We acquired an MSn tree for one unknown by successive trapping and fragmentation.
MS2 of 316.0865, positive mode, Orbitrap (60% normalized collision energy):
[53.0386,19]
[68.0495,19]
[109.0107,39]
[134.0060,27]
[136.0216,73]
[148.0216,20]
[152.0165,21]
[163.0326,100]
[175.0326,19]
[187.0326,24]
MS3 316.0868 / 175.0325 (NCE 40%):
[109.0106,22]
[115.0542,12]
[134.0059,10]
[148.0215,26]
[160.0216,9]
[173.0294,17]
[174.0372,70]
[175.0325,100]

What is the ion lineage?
C14H14N5O2S+, minus C5H7N3O2 gives C9H7N2S+
adduct: [M+H]+
formula: C14H13N5O2S
smiles: O=C(O)c1cn(C2CCN(c3nc4ccccc4s3)C2)nn1
